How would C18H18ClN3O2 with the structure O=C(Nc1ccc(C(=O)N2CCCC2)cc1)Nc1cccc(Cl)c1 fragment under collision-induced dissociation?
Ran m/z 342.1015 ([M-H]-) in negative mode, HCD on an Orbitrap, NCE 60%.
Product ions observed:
{92.050 (7) = C6H6N-; 126.012 (19) = C6H5ClN-; 189.104 (100) = C11H13N2O-}
